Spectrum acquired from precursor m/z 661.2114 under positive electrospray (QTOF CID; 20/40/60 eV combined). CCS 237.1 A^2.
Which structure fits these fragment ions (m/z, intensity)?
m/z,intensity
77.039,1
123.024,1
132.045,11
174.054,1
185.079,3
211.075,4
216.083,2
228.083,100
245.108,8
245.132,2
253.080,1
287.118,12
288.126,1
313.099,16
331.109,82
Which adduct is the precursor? [2M+H]+
What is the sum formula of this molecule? C17H15FN2O4
Molecule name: 2-({[3-(3-fluorobenzamido)phenyl]methyl}carbamoyl)acetic acid
Q: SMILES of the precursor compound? O=C(O)CC(=O)NCc1cccc(NC(=O)c2cccc(F)c2)c1
